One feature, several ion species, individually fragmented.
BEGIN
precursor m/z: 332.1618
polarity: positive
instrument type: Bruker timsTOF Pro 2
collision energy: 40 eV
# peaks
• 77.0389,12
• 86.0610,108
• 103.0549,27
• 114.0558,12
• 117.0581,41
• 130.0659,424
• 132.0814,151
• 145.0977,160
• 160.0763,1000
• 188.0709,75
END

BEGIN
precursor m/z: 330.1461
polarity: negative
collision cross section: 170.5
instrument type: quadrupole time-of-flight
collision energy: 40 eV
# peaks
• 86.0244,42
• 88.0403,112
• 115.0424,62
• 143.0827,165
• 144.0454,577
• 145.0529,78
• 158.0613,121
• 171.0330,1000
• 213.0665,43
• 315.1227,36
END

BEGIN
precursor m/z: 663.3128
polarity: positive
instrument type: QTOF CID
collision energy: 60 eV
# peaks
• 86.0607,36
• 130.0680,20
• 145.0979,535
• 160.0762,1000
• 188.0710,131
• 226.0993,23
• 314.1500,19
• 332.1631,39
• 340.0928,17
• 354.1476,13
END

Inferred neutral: 331.1545 from 332.1618 as [M+H]+; 331.1534 from 330.1461 as [M-H]-; 331.1528 from 663.3128 as [2M+H]+
{"formula": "C17H21N3O4", "fragments": "from the [2M+H]+ precursor, 188.0710 C11H10NO2+, 160.0762 C10H10NO+, 145.0979 C6H13N2O2+, 86.0607 C4H8NO+", "smiles": "CNC(=O)C1CN(C(=O)Cc2c[nH]c3cccc(OC)c23)CCO1", "name": "4-[2-(4-methoxy-1H-indol-3-yl)acetyl]-N-methylmorpholine-2-carboxamide"}
